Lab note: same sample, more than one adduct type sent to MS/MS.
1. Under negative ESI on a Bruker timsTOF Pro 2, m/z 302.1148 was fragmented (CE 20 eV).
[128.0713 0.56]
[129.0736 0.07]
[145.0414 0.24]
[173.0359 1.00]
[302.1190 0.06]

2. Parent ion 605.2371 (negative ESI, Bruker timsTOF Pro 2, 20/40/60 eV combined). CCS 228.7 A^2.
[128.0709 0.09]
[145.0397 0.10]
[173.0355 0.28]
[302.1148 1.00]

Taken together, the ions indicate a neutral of 303.1221 from 302.1148 as [M-H]-, 303.1222 from 605.2371 as [2M-H]-.
- Provide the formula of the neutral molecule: C15H17N3O4
- Propose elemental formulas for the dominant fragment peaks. from the [M-H]- precursor, 173.0359 C9H5N2O2-, 145.0414 C8H5N2O-, 128.0713 C6H10NO2-
- Annotated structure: C1CCC(C(=O)O)N(C(=O)Cn2c(=O)[nH]c3ccccc32)C1
